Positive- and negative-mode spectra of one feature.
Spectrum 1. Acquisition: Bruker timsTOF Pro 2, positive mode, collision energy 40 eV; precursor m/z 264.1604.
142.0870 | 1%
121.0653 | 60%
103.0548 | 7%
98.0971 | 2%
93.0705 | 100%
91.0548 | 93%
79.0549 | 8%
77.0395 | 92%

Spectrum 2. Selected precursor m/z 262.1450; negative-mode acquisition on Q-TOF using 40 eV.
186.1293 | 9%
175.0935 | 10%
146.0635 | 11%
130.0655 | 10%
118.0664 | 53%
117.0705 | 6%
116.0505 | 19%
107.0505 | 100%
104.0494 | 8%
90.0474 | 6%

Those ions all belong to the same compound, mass 263.1531 from 264.1604 as [M+H]+; 263.1523 from 262.1450 as [M-H]-.
formula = C15H21NO3
fragments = from the [M+H]+ precursor, 121.0653 C8H9O+, 93.0705 C7H9+, 91.0548 C7H7+, 79.0549 C6H7+, 77.0395 C6H5+
smiles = CC1CC(C(=O)O)CN(Cc2ccc(CO)cc2)C1
